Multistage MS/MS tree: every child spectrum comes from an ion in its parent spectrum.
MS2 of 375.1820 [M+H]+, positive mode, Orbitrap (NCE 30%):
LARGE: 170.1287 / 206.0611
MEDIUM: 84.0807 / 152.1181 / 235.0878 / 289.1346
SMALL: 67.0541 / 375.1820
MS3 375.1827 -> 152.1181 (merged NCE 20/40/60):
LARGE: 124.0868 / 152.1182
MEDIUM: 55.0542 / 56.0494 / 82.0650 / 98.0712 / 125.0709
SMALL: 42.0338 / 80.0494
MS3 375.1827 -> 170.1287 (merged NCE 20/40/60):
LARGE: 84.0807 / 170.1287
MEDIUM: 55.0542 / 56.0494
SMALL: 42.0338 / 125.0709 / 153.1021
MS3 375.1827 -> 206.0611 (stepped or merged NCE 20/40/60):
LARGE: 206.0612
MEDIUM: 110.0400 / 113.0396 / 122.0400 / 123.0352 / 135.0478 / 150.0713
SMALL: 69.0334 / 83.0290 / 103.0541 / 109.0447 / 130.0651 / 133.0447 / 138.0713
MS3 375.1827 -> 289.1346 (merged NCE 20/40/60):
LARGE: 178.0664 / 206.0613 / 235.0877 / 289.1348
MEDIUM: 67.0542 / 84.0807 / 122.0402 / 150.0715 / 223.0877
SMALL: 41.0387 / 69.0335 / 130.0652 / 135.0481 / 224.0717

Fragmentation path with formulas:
C19H24FN4O3+ -(C11H10FNO3)-> C8H14N3+
C19H24FN4O3+ -(C11H8FNO2)-> C8H16N3O+
C19H24FN4O3+ -(C8H15N3O)-> C11H9FNO2+
C19H24FN4O3+ -(C3H6N2O)-> C16H18FN2O2+
1. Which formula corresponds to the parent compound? C19H23FN4O3
2. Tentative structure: O=C(C1CCN(c2ccc(F)cc2)C1=O)N1CCC(N2CCNC2=O)CC1
